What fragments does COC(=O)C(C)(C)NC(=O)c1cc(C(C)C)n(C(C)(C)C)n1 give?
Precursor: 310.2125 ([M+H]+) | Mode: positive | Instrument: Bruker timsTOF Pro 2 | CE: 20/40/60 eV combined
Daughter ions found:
94.053 = 3; 122.048 = 6; 136.087 = 3 = C7H10N3+; 137.072 = 100 = C7H9N2O+; 194.129 = 43 = C10H16N3O+;
222.124 = 11 = C11H16N3O2+; 254.151 = 23 = C12H20N3O3+; 310.213 = 3 = C16H28N3O3+
Collision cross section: 180.8
